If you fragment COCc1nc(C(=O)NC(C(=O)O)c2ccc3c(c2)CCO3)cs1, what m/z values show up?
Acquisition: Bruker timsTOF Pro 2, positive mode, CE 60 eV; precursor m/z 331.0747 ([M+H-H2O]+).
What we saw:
mass/charge	Height
143.028	8
126.001	9
103.055	32
102.047	4
100.022	100
77.039	21
73.010	52
70.995	4
